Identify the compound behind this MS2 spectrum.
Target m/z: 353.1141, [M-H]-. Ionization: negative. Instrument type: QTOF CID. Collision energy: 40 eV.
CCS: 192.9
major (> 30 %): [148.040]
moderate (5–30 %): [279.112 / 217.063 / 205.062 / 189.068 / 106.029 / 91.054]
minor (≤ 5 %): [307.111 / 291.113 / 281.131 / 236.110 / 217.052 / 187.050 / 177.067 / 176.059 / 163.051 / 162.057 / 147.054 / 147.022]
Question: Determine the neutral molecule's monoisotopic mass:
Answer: 354.1216
Question: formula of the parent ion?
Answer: C19H17N2O5-
Question: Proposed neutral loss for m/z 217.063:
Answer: C8H8O2
Question: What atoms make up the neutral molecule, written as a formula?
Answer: C19H18N2O5
Question: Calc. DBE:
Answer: 12
Question: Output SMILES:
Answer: O=C(O)CN(CCc1ccccc1)C(=O)c1ccc2c(c1)NC(=O)CO2
